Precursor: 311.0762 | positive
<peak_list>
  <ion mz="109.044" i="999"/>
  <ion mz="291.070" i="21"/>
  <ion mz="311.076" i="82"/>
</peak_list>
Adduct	[M+H]+
Candidate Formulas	C16H11FN4S (+0.3 ppm), C12H16F2O5S (+0.9 ppm), C15H13ClF2N2O (+1.5 ppm), C11H15FO9 (-3.5 ppm), C13H9F3N4O2 (+3.8 ppm); 30 CHNOPSFCl formulas within 5 ppm
Formula	C16H11FN4S
Fragments	109.044 C7H6F+
Smiles	Fc1ccc(CSc2nnc3c(n2)[nH]c2ccccc23)cc1
Instrument	Orbitrap ID-X
Collision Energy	NCE 30
